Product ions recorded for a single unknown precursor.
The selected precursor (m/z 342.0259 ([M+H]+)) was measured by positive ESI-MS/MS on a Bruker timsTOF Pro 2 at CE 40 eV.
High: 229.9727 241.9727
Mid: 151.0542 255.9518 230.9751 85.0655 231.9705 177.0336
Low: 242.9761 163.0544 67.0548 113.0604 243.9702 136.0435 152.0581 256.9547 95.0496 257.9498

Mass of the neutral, [M+H]+ basis: 342.0259 - 1.0073 = 341.0186 Da
Allowing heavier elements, C13H13BrFN3O2 fits at +3.2 ppm (RDBE 8).
Here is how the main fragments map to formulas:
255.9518 C8H4BrFN3O+, loss of C5H10O
241.9727 C8H6BrFN3+, loss of C5H8O2
229.9727 C7H6BrFN3+, loss of C6H8O2
85.0655 C5H9O+, loss of C8H5BrFN3O
Fragment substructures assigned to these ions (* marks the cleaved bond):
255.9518 *C(=O)Nc1nc2cc(Br)c(F)cc2[nH]1
229.9727 *Nc1nc2cc(Br)c(F)cc2[nH]1
85.0655 *C1CCCOC1
The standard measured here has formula C13H13BrFN3O2 and structure O=C(Nc1nc2cc(Br)c(F)cc2[nH]1)C1CCCOC1.
